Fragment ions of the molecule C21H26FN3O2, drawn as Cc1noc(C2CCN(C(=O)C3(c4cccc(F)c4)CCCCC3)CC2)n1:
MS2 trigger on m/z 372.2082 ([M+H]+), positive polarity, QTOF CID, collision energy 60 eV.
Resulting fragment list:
strong (>30%): 109.0452
medium (5-30%): 81.0701 135.0612
weak (<5%): 79.0545 83.0294 115.0547
Ion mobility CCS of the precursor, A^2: 187.6
